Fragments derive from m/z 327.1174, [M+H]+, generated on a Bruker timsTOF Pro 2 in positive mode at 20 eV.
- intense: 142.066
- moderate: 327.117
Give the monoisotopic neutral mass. 326.1089
Give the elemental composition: C18H18N2O2S
Assign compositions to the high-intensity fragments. 142.066 C10H8N+
What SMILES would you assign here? c1ccc(CNS(=O)(=O)c2ccc(C)cc2C)c2ncccc12
